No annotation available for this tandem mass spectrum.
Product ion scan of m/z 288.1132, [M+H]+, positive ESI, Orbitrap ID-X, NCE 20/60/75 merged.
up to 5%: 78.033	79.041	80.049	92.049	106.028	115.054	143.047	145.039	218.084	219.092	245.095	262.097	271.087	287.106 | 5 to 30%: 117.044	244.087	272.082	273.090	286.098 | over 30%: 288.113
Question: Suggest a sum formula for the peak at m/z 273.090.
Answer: C17H11N3O+
Question: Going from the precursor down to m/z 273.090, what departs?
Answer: CH3
Question: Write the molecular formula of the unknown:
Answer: C18H13N3O
Question: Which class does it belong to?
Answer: Indoles and derivatives
Question: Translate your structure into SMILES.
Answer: O=c1c2cnccc2cc2n1CCc1c-2[nH]c2ccccc12
Question: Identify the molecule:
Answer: Parvine
Question: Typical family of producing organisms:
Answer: Rubiaceae
